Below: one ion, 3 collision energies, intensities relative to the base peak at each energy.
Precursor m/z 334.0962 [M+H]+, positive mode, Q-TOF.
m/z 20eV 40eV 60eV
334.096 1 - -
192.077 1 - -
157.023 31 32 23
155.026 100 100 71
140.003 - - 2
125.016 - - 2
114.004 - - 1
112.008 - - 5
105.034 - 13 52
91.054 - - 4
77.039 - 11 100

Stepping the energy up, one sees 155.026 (C8H8ClO+) lose its lead to 77.039 (C6H5+).
{"fragments": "155.026 C8H8ClO+, 105.034 C7H5O+, 77.039 C6H5+", "formula": "C16H16ClN3O3", "smiles": "COc1ccc(CNC(=O)c2cc(=O)[nH]c(C3CC3)n2)cc1Cl", "name": "N-[(3-chloro-4-methoxyphenyl)methyl]-2-cyclopropyl-6-oxo-1,6-dihydropyrimidine-4-carboxamide"}
